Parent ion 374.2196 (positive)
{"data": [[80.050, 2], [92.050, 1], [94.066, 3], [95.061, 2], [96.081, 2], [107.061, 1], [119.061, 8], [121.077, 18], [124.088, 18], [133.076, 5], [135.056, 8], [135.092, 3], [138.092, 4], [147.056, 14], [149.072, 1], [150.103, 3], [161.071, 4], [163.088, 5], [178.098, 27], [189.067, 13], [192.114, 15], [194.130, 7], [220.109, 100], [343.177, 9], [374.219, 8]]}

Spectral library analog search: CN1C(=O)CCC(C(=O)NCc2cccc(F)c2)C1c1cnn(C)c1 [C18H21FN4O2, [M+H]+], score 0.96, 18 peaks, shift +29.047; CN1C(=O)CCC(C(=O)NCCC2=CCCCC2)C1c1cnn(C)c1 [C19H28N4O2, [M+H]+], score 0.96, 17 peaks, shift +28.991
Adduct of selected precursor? [M+H]+
What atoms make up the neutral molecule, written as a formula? C19H27N5O3
Structural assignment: Cc1noc(C)c1CC(C)NC(=O)C1CCC(=O)N(C)C1c1cnn(C)c1
MS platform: Bruker timsTOF Pro 2
Energy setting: 20/40/60 eV combined
Collision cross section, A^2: 184.9
